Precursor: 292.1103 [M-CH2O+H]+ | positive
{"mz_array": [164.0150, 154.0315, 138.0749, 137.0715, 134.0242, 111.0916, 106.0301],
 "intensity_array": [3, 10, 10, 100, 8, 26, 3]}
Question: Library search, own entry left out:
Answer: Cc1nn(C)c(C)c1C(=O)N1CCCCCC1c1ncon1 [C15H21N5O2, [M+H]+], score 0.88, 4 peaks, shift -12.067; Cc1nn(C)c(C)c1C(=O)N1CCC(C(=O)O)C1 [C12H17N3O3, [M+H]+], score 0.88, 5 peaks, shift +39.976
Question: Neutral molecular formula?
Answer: C15H19N3O3S
Question: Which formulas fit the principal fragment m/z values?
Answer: 154.0315 C7H8NOS+; 137.0715 C7H9N2O+; 111.0916 C6H11N2+; 106.0301 C6H4NO+
Question: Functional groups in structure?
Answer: amide; methoxy; morpholine; thiophene; pyrazole
Question: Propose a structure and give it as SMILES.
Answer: COc1ccsc1C(=O)N1CCOCC1c1c(C)n[nH]c1C
Question: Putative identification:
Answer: 3-(3,5-dimethyl-1H-pyrazol-4-yl)-4-(3-methoxythiophene-2-carbonyl)morpholine
Question: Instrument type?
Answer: Bruker timsTOF Pro 2
Question: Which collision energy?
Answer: 40 eV
Question: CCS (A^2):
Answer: 163.7
